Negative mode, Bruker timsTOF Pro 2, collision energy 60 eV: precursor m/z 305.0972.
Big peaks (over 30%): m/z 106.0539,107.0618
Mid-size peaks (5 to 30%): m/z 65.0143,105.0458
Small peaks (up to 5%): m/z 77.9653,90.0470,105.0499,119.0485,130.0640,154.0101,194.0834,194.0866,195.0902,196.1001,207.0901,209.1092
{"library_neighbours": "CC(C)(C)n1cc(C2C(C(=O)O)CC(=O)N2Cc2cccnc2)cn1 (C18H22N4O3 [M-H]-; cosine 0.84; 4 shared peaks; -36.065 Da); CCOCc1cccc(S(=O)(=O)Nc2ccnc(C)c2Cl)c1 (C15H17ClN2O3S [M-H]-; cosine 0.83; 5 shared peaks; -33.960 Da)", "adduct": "[M-H]-", "neutral_mass": "306.1038", "formula": "C15H18N2O3S", "groups": "methoxy; sulfonamide; benzene ring; pyridine", "name": "4-(2-methoxyethyl)-N-(2-methylpyridin-4-yl)benzene-1-sulfonamide", "smiles": "COCCc1ccc(S(=O)(=O)Nc2ccnc(C)c2)cc1"}
